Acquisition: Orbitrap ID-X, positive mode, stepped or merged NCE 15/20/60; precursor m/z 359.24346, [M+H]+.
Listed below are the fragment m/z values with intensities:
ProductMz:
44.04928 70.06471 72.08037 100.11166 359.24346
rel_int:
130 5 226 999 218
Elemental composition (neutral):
C20H30N4O2
Formula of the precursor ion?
C20H31N4O2+
Annotated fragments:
100.11166 C6H14N+, 72.08037 C4H10N+, 44.04928 C2H6N+
Substructures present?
amide, tertiary amine, benzene ring, imidazole
Give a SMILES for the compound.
CCCCc1nc2cc(C=CC(=O)NO)ccc2n1CCN(CC)CC
Identify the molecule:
Pracinostat
